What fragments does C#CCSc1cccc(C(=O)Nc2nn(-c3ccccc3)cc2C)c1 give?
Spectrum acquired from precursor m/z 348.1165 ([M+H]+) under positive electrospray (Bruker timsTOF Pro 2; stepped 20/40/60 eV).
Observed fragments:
dominant (over 30%) at m/z 291.0830 348.1174.
intermediate (5 to 30%) at m/z 108.0036 135.9984 137.0061 147.0271 309.0937 330.1066.
CCS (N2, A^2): 189.6
